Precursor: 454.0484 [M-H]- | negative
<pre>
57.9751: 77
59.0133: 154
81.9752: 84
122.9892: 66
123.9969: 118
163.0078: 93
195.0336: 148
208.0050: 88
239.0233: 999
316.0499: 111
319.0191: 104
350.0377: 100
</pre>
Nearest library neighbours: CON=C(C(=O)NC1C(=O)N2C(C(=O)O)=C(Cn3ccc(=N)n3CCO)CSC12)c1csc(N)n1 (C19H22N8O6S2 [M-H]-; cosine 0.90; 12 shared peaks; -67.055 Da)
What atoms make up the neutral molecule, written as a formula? C16H17N5O7S2
Biosynthetic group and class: Amino acids and Peptides / β-lactams / Cephalosporins
Which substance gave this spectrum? cefotaxime
Tentative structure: CON=C(C(=O)NC1C(=O)N2C(C(=O)O)=C(COC(C)=O)CSC12)c1csc(N)n1
Which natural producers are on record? Melodinus khasianus, Melodinus cochinchinensis
MS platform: Orbitrap ID-X
Collision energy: merged NCE 15/20/60
